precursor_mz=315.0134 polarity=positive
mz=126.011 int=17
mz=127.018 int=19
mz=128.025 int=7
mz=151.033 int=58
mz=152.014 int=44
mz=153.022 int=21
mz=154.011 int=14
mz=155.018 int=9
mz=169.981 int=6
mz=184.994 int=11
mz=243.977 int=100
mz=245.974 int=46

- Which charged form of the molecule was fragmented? [M+H]+
- Monoisotopic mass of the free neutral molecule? 314.0063
- Formula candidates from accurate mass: C8H7Cl2F3N6 (0.0 ppm), C11H11ClN4OS2 (-0.5 ppm), C9H11ClO10 (+6.5 ppm), C7H13ClF2O7S (+7.2 ppm), C13H5F3O6 (+7.3 ppm); 89 CHNOPSFCl formulas within 10 ppm
- Neutral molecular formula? C11H11ClN4OS2
- Assign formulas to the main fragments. 243.977 C8H7ClN3S2+; 128.025 C6H7ClN+; 126.011 C6H5ClN+
- Can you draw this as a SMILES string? NC(=O)CCSc1nnc(Nc2ccccc2Cl)s1
- Title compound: 3-({5-[(2-chlorophenyl)amino]-1,3,4-thiadiazol-2-yl}sulfanyl)propanamide
- Which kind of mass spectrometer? Bruker timsTOF Pro 2
- Energy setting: 40 eV
- CCS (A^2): 165.0
